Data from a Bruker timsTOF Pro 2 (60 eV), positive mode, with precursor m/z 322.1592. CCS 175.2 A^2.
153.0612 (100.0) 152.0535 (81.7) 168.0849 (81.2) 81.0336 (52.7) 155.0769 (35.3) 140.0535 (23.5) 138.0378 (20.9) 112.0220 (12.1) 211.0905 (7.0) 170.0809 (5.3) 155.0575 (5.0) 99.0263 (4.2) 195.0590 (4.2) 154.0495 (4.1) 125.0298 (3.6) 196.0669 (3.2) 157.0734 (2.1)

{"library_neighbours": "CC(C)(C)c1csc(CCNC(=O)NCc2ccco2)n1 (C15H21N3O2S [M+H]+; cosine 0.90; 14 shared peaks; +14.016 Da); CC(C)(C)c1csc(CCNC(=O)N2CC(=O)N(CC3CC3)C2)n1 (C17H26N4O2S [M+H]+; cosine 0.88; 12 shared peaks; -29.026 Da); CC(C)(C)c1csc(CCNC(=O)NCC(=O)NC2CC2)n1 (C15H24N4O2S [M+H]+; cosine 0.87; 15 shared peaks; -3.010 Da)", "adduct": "[M+H]+", "neutral_mass": "321.1511", "candidate_formulas": "C10H22F3N3O5 (+2.4 ppm), C16H23N3O2S (+2.6 ppm), C21H20FNO (-3.0 ppm), C11H21F2N7S (-8.7 ppm); 33 CHNOPSFCl formulas within 10 ppm", "formula": "C16H23N3O2S", "fragments": "168.0849 C9H14NS+; 153.0612 C8H11NS+; 152.0535 C8H10NS+", "rdbe": "7", "smiles": "CN(Cc1ccco1)C(=O)NCCc1nc(C(C)(C)C)cs1", "name": "1-[2-(4-tert-butyl-1,3-thiazol-2-yl)ethyl]-3-[(furan-2-yl)methyl]-3-methylurea"}
